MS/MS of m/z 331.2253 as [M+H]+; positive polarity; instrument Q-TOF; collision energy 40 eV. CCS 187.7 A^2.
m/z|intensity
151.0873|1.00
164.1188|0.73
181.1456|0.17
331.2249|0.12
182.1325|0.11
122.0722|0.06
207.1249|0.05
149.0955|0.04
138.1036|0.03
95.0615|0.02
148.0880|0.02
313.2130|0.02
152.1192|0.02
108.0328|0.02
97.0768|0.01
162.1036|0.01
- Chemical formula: C17H26N6O
- Does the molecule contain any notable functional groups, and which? amide, pyrazole
- Structure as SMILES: CC(C)Cc1cc(C(=O)NC2CCc3nnc(C(C)C)n3C2)[nH]n1
